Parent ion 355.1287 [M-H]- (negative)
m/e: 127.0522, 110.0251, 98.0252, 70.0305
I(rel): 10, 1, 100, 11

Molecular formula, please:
C19H20N2O5
Structure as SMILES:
c1ccc(C(CC(=O)O)NC(=O)C2CC(=O)N(Cc3ccco3)C2)cc1
Instrument:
Bruker timsTOF Pro 2
Which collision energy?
60 eV
CCS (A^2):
188.6
